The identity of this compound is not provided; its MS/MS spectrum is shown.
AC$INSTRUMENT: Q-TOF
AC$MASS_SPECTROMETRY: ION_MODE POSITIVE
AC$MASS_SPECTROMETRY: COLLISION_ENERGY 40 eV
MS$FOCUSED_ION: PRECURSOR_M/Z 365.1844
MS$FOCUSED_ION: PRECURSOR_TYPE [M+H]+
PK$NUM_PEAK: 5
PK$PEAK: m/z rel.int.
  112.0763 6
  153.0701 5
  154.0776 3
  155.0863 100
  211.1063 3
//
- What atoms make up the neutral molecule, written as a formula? C20H23F3N2O
- What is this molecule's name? 1-[1-(naphthalen-1-yl)ethyl]-N-(2,2,2-trifluoroethyl)piperidine-4-carboxamide
- Canonical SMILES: CC(c1cccc2ccccc12)N1CCC(C(=O)NCC(F)(F)F)CC1
